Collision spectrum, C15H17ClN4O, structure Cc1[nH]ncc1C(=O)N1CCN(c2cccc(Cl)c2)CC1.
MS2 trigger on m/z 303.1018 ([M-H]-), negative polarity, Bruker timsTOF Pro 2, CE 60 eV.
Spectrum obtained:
**TALL** 80.039; 81.046
**MEDIUM** 65.999; 93.009; 106.041; 108.033; 109.042; 126.013; 135.057; 148.051
**SHORT** 122.051; 195.067
